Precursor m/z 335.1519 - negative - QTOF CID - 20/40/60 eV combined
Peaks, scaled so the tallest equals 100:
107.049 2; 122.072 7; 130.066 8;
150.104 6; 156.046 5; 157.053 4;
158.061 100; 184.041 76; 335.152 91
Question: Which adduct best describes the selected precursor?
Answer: [M-H]-
Question: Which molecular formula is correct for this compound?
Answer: C19H20N4O2
Question: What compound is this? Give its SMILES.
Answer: Cn1nc(C2CCC2)cc1NC(=O)Cc1cc2ccccc2[nH]c1=O
